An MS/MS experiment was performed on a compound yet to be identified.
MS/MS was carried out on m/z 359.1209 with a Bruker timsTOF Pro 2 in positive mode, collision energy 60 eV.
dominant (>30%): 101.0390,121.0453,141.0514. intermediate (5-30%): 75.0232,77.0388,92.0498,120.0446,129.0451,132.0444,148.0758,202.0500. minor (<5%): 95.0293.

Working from [M+H]+: M = 359.1209 - 1.0073 = 358.1136 Da.
Accurate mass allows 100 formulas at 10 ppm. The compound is C19H16F2N2O3 (+2.0 ppm, 12 rings plus double bonds).
Interpretation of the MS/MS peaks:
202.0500 C11H8NO3+, loss of C8H9F2N
141.0514 C8H7F2+, loss of C11H10N2O3
132.0444 C8H6NO+, loss of C11H11F2NO2
129.0451 C8H5N2+, loss of C11H12F2O3
121.0453 C8H6F+, loss of C11H11FN2O3
120.0446 C7H6NO+, loss of C12H11F2NO2
101.0390 C8H5+, loss of C11H12F2N2O3
92.0498 C6H6N+, loss of C13H11F2NO3
75.0232 C6H3+, loss of C13H14F2N2O3
Final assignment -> N-[1-(2,4-difluorophenyl)ethyl]-4-(2,5-dioxopyrrolidin-1-yl)benzamide, C19H16F2N2O3, CC(NC(=O)c1ccc(N2C(=O)CCC2=O)cc1)c1ccc(F)cc1F
